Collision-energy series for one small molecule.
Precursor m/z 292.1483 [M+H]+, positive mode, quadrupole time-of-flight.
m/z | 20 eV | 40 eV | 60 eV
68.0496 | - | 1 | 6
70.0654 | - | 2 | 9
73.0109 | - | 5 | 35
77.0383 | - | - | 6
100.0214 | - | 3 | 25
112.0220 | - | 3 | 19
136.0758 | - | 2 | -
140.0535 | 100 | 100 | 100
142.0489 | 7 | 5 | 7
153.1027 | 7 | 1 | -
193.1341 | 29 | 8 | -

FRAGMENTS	193.1341 C11H17N2O+, 140.0535 C7H10NS+, 100.0214 C4H6NS+
FORMULA	C15H21N3OS
SMILES	Cc1csc(C(C)(C)NCc2noc3c2CCCC3)n1
